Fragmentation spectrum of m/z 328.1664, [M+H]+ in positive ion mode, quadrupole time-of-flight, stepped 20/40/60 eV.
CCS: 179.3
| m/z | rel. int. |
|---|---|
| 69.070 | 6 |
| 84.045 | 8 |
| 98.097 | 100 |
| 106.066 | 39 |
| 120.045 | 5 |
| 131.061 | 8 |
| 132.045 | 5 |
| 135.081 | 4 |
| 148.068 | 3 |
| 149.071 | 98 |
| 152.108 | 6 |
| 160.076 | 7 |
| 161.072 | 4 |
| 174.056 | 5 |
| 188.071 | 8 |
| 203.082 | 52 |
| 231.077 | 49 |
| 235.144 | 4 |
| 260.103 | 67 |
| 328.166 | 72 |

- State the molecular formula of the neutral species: C18H21N3O3
- Which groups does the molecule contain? amide; lactam; benzene ring
- Canonical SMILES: O=C1NCc2ccc(NC(=O)C3CC(=O)N(C4CCCC4)C3)cc21
